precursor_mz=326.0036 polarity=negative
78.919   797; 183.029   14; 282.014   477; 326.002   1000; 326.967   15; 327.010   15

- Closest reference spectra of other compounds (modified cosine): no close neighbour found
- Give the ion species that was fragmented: [M-H]-
- What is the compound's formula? C13H14BrNO4
- Fragment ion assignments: 282.014 C12H13BrNO2-; 78.919 Br-
- What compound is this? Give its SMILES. COC1CC(NC(=O)c2cc(Br)cc(C(=O)O)c2)C1
- What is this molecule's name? 3-bromo-5-{[(1r,3r)-3-methoxycyclobutyl]carbamoyl}benzoic acid
- Which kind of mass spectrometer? Bruker timsTOF Pro 2
- CE: 20 eV
- CCS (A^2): 174.8
